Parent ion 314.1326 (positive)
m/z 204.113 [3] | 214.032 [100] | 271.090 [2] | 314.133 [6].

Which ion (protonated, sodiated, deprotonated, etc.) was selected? [M+H]+. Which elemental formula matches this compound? C17H19N3OS. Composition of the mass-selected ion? C17H20N3OS+. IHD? 10. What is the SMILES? CN1CCN(C(=O)c2cccnc2Sc2ccccc2)CC1. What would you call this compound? 1-methyl-4-{[2-(phenylsulfanyl)-3-pyridinyl]carbonyl}piperazine. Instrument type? Orbitrap ID-X. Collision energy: 30% (normalized).
